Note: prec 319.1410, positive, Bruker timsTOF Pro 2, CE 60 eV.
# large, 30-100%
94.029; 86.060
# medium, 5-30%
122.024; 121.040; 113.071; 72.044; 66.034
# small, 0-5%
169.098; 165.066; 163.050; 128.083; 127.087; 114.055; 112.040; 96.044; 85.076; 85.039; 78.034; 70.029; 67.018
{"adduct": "[M+H]+", "formula": "C15H18N4O4", "smiles": "CC(C)c1nnc(C2CN(C(=O)c3ncccc3O)CCO2)o1"}
